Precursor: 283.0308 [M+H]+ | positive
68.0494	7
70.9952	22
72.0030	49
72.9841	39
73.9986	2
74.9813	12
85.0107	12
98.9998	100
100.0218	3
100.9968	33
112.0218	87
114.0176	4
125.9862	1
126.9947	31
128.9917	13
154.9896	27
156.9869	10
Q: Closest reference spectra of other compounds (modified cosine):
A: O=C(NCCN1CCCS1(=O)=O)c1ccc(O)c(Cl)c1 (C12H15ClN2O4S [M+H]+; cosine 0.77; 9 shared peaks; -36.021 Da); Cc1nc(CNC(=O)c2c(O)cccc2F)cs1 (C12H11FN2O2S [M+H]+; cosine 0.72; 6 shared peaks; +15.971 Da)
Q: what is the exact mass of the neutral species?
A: 282.0230
Q: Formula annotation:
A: C12H11ClN2O2S
Q: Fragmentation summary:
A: 126.9947 C6H4ClO+; 112.0218 C5H6NS+; 98.9998 C5H4Cl+
Q: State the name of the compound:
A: 5-chloro-2-hydroxy-N-[(4-methyl-1,3-thiazol-2-yl)methyl]benzamide
Q: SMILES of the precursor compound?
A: c1sc(CNC(=O)c2cc(Cl)ccc2O)nc1C
Q: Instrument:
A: Bruker timsTOF Pro 2
Q: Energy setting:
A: 60 eV
Q: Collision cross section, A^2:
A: 162.7
